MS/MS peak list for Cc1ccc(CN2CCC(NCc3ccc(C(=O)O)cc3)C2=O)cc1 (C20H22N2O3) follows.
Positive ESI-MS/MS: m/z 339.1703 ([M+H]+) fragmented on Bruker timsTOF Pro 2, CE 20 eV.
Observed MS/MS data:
> 339.171 : 100% C20H23N2O3+
> 321.160 : 21% C20H21N2O2+
> 303.150 : 12% C20H19N2O+
> 239.107 : 11%
> 178.087 : 37% C10H12NO2+
> 135.045 : 59% C8H7O2+
> 134.097 : 51% C9H12N+
> 105.070 : 83% C8H9+
CCS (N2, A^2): 192.7
